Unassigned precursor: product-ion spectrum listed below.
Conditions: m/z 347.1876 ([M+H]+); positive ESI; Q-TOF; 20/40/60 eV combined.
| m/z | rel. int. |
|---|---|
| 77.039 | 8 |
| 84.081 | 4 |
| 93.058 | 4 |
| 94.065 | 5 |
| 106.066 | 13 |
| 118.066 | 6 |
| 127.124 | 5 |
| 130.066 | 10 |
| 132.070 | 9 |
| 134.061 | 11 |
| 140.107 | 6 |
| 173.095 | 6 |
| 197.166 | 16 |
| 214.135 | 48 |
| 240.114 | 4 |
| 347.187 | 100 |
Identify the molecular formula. C21H22N4O. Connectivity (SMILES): c1ccccc1-n1nc(C2CC2)c(C)c1NC(=O)Cc1ccc(C)nc1.
